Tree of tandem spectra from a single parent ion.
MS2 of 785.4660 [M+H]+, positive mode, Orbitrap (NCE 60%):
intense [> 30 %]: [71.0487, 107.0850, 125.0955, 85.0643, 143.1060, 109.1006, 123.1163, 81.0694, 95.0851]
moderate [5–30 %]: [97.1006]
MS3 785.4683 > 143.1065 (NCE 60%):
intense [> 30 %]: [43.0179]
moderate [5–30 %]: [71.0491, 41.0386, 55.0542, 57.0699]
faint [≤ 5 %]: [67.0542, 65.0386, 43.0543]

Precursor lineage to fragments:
C41H69O14+ -(C33H54O12)-> C8H15O2+
Neutral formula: C41H68O14. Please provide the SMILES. CC(C)(O)C1CCC(C)(C2C(O)CC3(C)C4CC(OC5OC(CO)C(O)C(O)C5O)C5C(C)(C)C(OC6OCC(O)C(O)C6O)CCC56CC46CCC23C)O1. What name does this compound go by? Astragaloside IV.
